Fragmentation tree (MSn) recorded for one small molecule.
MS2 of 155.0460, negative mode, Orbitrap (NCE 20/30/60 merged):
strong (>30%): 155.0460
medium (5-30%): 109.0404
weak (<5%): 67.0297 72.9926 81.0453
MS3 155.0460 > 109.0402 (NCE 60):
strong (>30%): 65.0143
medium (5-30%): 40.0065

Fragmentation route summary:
C6H7N2O3- -(CH2O2)-> C5H5N2O-
{"adduct": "[M-H]-", "formula": "C6H8N2O3", "smiles": "Cn1cncc1C(O)C(=O)O"}
